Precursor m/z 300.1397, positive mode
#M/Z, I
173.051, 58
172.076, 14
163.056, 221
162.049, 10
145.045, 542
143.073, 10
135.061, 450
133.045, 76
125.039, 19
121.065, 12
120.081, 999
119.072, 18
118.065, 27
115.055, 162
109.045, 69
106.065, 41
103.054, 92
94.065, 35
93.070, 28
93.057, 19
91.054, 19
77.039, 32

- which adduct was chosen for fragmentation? [M+H]+
- Identify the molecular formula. C18H18FNO2
- Which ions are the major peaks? 163.056 C10H8FO+; 145.045 C10H6F+; 135.061 C9H8F+; 120.081 C8H10N+; 115.055 C9H7+
- Neutral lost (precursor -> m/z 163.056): C8H11NO
- Are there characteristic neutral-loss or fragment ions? 109.045 = fluorobenzyl, 77.039 = phenyl
- Give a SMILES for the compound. O=C(Nc1ccc(CCO)cc1)C1CC1c1cccc(F)c1
- Which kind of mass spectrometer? Bruker timsTOF Pro 2
- Energy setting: 40 eV
- Collision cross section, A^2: 179.6
